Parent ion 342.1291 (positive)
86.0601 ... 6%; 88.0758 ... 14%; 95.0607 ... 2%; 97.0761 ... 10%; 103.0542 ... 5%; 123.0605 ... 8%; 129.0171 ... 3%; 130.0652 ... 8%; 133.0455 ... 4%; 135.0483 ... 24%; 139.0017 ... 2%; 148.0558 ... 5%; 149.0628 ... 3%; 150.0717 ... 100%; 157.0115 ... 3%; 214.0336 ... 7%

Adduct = [M+H]+
Neutral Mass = 341.1209
Formula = C15H20FN3O3S
Smiles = c1c(F)ccc2c1CCN(S(=O)(=O)N(CCC#N)CCOC)C2
Instrument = Bruker timsTOF Pro 2
Collision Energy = 40 eV
Ccs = 168.3
